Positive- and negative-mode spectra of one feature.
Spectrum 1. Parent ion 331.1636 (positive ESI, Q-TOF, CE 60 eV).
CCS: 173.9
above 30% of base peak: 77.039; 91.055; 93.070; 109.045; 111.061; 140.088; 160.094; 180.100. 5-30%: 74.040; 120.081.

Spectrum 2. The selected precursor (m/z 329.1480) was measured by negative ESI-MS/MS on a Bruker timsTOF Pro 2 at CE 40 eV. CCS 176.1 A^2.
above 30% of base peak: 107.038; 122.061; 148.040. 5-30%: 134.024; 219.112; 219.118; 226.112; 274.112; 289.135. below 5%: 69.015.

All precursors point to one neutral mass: 330.1563 from 331.1636 as [M+H]+; 330.1553 from 329.1480 as [M-H]-.
What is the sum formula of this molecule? C16H21F3N2O2. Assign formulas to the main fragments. from the [M-H]- precursor, 289.135 C16H18FN2O2-, 148.040 C8H6NO2-, 134.024 C7H4NO2-, 122.061 C7H8NO-, 107.038 C6H5NO-. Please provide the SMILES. COc1cccc(NC(=O)CN2CCC(C(F)(F)F)C2(C)C)c1.
